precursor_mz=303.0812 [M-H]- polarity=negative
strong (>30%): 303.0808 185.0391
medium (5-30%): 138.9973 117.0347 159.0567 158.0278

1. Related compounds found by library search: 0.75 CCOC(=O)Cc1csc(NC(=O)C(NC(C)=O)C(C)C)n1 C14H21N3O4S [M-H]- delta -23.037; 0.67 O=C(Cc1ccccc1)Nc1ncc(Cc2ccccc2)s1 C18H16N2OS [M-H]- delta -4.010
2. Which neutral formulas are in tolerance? C15H16N2O3S (+1.0 ppm), C9H22Cl2N4OS (-2.2 ppm), C18H12F4 (+3.2 ppm); 60 CHNOPSFCl formulas within 10 ppm
3. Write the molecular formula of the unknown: C15H16N2O3S
4. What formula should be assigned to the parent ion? C15H15N2O3S-
5. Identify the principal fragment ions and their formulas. 185.0391 C7H9N2O2S-; 158.0278 C6H8NO2S-; 138.9973 C5H3N2OS-; 117.0347 C8H5O-
6. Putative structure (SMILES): CCOC(=O)Cc1csc(NC(=O)Cc2ccccc2)n1
7. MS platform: Bruker timsTOF Pro 2
8. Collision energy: stepped 20/40/60 eV
9. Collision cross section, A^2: 177.4
